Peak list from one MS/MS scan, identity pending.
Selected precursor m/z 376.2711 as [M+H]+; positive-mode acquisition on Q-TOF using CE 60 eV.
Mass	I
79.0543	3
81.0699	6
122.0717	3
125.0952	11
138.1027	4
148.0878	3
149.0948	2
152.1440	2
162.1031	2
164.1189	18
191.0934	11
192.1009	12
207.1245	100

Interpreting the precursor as [M+H]+ gives M = 376.2711 - 1.0073, i.e. 375.2638 Da.
Entry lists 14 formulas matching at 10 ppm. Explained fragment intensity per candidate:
C20H33N5O2 +1.1 ppm, 100%
C20H41NOS2 +2.3 ppm, 82%
C15H34ClN9 +3.3 ppm, 84%
C18H32F3N5 +7.6 ppm, 97%
The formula C20H33N5O2 best accounts for the observed fragments, at +1.1 ppm and RDBE 7.
Given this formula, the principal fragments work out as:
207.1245 C10H15N4O+, loss of C10H19NO
192.1009 C11H14NO2+, loss of C9H20N4
191.0934 C9H11N4O+, loss of C11H23NO
164.1189 C9H14N3+, loss of C11H20N2O2
125.0952 C8H13O+, loss of C12H21N5O
Each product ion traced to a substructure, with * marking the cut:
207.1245 *C(=O)NC1CCc2nnc(C(C)C)n2C1
164.1189 *C1CCc2nnc(C(C)C)n2C1
125.0952 *C(C)(C)OC1(*)CCCC1
Spectrum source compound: CC(C)c1nnc2n1CC(NC(=O)N1CC(C)(C)OC3(CCCC3)C1)CC2, C20H33N5O2.
Stereochemistry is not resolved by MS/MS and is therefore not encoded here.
